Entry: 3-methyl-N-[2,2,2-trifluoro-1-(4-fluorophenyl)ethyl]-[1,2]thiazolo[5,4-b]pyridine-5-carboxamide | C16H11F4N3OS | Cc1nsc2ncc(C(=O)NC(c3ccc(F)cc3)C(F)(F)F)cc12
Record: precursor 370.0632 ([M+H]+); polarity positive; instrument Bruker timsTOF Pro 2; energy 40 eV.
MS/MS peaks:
127.036 182
149.017 262
150.025 911
176.029 163
177.033 487
179.028 479
274.027 580
370.064 999
CCS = 186.4
